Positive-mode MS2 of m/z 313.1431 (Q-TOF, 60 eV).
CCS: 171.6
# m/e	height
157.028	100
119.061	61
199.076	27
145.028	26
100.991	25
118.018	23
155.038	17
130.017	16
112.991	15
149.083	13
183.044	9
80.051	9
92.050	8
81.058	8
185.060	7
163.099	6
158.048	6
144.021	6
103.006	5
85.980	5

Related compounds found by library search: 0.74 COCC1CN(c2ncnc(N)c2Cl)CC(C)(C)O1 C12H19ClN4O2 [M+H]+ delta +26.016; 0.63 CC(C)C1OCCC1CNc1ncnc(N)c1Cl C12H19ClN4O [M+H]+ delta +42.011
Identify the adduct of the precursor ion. [M+H]+
Possible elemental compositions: C11H24N2O6S (+1.0 ppm), C14H21ClN4O2 (+1.7 ppm), C15H16N6O2 (+7.5 ppm), C7H17F5N6O2 (+8.0 ppm); 40 CHNOPSFCl formulas within 10 ppm
Which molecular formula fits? C14H21ClN4O2
Which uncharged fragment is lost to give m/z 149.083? C7H13ClO2
Unsaturation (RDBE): 6
Putative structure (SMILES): CC1(C)CN(c2ncnc(N)c2Cl)CC2(CCCOC2)O1
